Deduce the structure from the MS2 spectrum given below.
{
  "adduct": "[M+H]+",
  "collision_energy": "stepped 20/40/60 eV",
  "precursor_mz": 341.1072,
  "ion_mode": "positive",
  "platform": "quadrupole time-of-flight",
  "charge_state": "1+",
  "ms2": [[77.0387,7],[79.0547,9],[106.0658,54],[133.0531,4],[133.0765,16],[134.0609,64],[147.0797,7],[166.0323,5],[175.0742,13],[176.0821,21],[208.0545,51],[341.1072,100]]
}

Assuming [M+H]+, subtracting the adduct gives 341.1072 - 1.0073 = 340.0999 Da for the neutral.
formula_candidates=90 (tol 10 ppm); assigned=C17H16N4O2S; error=+1.5 ppm; rdbe=12
Reading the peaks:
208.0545 C9H10N3OS+, loss of C8H7NO
134.0609 C8H8NO+, loss of C9H9N3OS
133.0765 C8H9N2+, loss of C9H8N2O2S
106.0658 C7H8N+, loss of C10H9N3O2S
79.0547 C6H7+, loss of C11H10N4O2S
77.0387 C6H5+, loss of C11H12N4O2S; phenyl
Putative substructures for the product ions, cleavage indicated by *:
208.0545 *Nc1nc(-c2ccc(OC)cc2)ns1
134.0609 *C(=O)c1ccc(C)nc1C
106.0658 *c1ccc(C)nc1C
79.0547 *c1ccc(*)cc1
The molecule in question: N-[3-(4-methoxyphenyl)-1,2,4-thiadiazol-5-yl]-2,6-dimethylpyridine-3-carboxamide (C17H16N4O2S), SMILES COc1ccc(-c2nsc(NC(=O)c3ccc(C)nc3C)n2)cc1.
